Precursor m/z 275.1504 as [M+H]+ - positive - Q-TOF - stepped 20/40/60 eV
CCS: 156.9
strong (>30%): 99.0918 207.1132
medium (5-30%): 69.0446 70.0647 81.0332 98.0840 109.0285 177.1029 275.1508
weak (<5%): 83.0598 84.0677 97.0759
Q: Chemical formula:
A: C14H18N4O2
Q: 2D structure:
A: CN1CCN(C(=O)Cc2ccoc2)CC1c1ncc[nH]1
Q: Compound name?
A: 2-(furan-3-yl)-1-[3-(1H-imidazol-2-yl)-4-methylpiperazin-1-yl]ethan-1-one
